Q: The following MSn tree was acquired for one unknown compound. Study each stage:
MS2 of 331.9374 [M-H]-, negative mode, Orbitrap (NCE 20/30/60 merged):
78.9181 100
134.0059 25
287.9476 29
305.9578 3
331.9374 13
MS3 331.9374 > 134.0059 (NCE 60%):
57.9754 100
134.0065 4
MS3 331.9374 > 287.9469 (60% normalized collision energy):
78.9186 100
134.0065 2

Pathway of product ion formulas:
C14H7BrNO2S- -(CO2)-> C13H7BrNS-
formula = C14H8BrNO2S
class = Organoheterocyclic compounds / Benzothiazoles
smiles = O=C(O)c1ccc2nc(-c3ccccc3Br)sc2c1
